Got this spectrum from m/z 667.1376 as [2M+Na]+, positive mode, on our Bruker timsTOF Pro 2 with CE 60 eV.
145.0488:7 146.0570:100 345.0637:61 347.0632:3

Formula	C13H14N4O4S
Name	methyl 3-{4H,5H,6H,7H-[1,2,4]triazolo[1,5-a]pyrimidine-4-sulfonyl}benzoate
Smiles	COC(=O)c1cccc(S(=O)(=O)N2CCCn3ncnc32)c1
